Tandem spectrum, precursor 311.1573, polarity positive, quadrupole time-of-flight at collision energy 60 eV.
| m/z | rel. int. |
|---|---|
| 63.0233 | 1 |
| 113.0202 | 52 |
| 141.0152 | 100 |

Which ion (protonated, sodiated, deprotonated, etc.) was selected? [M+H]+. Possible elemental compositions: C18H24ClFO (+0.2 ppm), C16H20F2N2O2 (+2.4 ppm), C10H22N4O7 (+3.8 ppm), C21H23Cl (+3.9 ppm), C19H19FN2O (+6.1 ppm); 27 CHNOPSFCl formulas within 10 ppm. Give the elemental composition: C16H20F2N2O2. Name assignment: 1-[4-(2,4-difluorobenzoyl)piperazin-1-yl]-2-methylbutan-1-one. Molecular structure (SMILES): CCC(C)C(=O)N1CCN(C(=O)c2ccc(F)cc2F)CC1.
